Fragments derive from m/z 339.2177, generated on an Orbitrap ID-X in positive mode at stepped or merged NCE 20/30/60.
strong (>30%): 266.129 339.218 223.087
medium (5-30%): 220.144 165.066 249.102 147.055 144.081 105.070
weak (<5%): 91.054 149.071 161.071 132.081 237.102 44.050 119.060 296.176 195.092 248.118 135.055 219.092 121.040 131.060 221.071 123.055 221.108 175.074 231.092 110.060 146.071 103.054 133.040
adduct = [M+H]+
formula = C20H26N4O
fragments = 266.129 C16H16N3O+, 249.102 C16H13N2O+, 223.087 C14H11N2O+, 220.144 C12H18N3O+, 147.055 C8H7N2O+
neutral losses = C4H11N (diethylamine) to 266.129
diagnostic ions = 91.054 = benzyl/tropylium
smiles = CCN(CC)C(=O)c1cccnc1N1CCNC(c2ccccc2)C1
name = N,N-DIETHYL-2-(3-PHENYLPIPERAZIN-1-YL)PYRIDINE-3-CARBOXAMIDE
